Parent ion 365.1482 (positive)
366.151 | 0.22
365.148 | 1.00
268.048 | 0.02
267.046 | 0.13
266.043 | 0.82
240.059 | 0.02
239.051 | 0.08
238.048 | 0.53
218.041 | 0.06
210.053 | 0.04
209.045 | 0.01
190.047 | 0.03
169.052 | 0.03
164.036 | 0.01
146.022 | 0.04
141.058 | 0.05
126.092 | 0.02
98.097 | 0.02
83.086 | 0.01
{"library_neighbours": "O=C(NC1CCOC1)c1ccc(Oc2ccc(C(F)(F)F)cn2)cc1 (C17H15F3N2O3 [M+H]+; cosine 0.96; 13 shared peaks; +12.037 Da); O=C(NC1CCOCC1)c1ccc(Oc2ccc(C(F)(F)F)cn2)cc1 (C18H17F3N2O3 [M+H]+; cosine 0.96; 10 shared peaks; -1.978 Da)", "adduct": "[M+H]+", "neutral_mass": "364.1399", "formula": "C19H19F3N2O2", "groups": "amide, benzene ring, pyridine, trifluoromethyl", "smiles": "O=C(c1ccc(Oc2ccc(C(F)(F)F)cn2)cc1)N1CCCCCC1", "name": "1-(4-{[5-(trifluoromethyl)pyridin-2-yl]oxy}benzoyl)azepane", "instrument": "Bruker timsTOF Pro 2", "collision_energy": "20/40/60 eV combined", "ccs": "189.9"}
